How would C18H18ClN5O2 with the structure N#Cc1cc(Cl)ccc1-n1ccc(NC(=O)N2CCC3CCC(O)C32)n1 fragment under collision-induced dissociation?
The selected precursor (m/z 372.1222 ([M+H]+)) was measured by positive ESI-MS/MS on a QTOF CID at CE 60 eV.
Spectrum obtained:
- 77.039/100 C6H5+
- 79.055/54 C6H7+
- 81.071/91 C6H9+
- 82.066/63 C5H8N+
- 83.050/35 C5H7O+
- 91.055/98 C7H7+
- 93.070/57 C7H9+
- 108.081/52 C7H10N+
- 109.065/50 C7H9O+
- 110.097/61 C7H12N+
- 126.092/67 C7H12NO+
- 136.076/21 C8H10NO+
- 154.085/18
- 190.017/33 C9H5ClN3+
- 202.017/24 C10H5ClN3+
- 245.023/36 C11H6ClN4O+
